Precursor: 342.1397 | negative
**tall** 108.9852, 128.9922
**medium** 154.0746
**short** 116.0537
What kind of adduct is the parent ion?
[M-H]-
Candidate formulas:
C16H23ClFN3O2 (+2.0 ppm), C16H26ClN3OS (-4.5 ppm), C13H29NO5S2 (-5.1 ppm), C9H20ClF2N9O (+6.5 ppm), C14H31ClNO2PS (-9.3 ppm); 50 CHNOPSFCl formulas within 10 ppm
What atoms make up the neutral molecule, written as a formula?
C16H23ClFN3O2
Interpreted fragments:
128.9922 C6H3ClF-, 108.9852 C6H2Cl-
Predicted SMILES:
CCC(C)NC(=O)C(C)NC(=O)N(C)Cc1ccc(Cl)c(F)c1
Known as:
N-(butan-2-yl)-2-({[(4-chloro-3-fluorophenyl)methyl](methyl)carbamoyl}amino)propanamide
Which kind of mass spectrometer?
Bruker timsTOF Pro 2
Which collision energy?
60 eV
CCS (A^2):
183.2
